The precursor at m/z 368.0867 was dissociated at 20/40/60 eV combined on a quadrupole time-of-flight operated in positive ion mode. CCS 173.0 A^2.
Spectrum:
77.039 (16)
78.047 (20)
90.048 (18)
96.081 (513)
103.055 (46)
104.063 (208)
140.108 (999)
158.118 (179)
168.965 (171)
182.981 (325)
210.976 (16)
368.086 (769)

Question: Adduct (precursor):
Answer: [M+H]+
Question: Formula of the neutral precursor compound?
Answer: C17H22BrNO3
Question: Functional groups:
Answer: carboxylic acid; amide; benzene ring; piperidine; aryl bromide
Question: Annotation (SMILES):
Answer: O=C(O)CCC1CCCN(C(=O)CCc2ccccc2Br)C1
Question: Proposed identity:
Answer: 3-{1-[3-(2-bromophenyl)propanoyl]piperidin-3-yl}propanoic acid
